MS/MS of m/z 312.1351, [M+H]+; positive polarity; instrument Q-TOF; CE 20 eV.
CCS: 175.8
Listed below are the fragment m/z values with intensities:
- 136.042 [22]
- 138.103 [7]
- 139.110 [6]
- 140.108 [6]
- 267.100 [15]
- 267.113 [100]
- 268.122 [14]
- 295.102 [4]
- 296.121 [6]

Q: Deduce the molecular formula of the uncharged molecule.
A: C17H17N3O3
Q: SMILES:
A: Cc1cc(C(=O)N2Cc3ccccc3CC2C(N)=O)cc(=O)[nH]1
